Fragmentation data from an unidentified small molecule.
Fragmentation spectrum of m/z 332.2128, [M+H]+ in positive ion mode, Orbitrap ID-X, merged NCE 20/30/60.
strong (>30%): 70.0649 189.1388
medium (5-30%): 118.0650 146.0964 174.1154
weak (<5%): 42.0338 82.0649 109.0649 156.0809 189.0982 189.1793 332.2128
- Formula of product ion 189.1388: C12H17N2+
- Formula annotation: C22H25N3
- RDBE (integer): 12
- Assigned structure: c1ccc2nc(CCN3CCN(c4cccc(C)c4)CC3)ccc2c1
- Proposed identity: Centhaquine
